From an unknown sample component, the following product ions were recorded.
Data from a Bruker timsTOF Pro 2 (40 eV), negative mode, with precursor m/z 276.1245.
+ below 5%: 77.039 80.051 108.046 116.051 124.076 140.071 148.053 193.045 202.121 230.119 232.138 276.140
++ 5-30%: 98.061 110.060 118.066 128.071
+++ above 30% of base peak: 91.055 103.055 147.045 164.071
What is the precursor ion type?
[M-H]-
Monoisotopic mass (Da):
277.1314
Write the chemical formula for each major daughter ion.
164.071 C9H10NO2-, 147.045 C9H7O2-, 128.071 C6H10NO2-, 103.055 C8H7-, 91.055 C7H7-
Give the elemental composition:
C15H19NO4
Unsaturation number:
7
Groups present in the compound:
carboxylic acid, amide, benzene ring
Compound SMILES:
O=C(NC(Cc1ccccc1)C(=O)O)C1CCOCC1
What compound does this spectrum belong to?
2-[(oxan-4-yl)formamido]-3-phenylpropanoic acid
